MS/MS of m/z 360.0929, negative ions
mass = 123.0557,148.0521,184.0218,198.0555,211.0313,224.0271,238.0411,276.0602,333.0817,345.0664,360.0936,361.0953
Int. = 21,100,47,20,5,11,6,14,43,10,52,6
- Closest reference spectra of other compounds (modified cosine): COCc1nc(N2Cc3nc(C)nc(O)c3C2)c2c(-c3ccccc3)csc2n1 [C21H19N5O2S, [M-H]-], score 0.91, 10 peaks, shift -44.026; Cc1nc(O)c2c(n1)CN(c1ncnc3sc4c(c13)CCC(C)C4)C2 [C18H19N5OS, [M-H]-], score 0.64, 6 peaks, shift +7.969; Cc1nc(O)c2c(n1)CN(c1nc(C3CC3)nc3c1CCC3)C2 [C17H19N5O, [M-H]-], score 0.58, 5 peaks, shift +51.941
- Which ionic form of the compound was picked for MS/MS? [M-H]-
- Elemental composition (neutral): C19H15N5OS
- Determine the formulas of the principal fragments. 345.0664 C18H11N5OS-, 333.0817 C18H13N4OS-, 148.0521 C7H6N3O-, 123.0557 C6H7N2O-
- Annotation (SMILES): Cc1nc(O)c2c(n1)CN(c1ncnc3scc(-c4ccccc4)c13)C2
- Instrument: Bruker timsTOF Pro 2
- CE: 40 eV
- CCS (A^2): 187.3
